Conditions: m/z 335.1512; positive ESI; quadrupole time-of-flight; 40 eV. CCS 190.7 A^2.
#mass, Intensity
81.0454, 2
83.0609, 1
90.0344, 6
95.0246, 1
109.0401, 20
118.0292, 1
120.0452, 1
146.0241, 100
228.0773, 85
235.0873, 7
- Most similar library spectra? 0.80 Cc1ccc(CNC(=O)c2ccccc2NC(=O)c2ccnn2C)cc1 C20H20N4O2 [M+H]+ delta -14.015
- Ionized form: [M+H]+
- Formula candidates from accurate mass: C12H18N10S (+0.8 ppm), C19H18N4O2 (+2.8 ppm), C11H22F4N4OS (-3.4 ppm); 55 CHNOPSFCl formulas within 10 ppm
- Anyone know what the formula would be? C19H18N4O2
- Which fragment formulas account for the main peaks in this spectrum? 228.0773 C12H10N3O2+, 146.0241 C8H4NO2+, 109.0401 C5H5N2O+
- Structural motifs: amide; benzene ring; imidazole
- Assigned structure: Cc1cccc(NC(=O)c2ccccc2NC(=O)c2cncn2C)c1
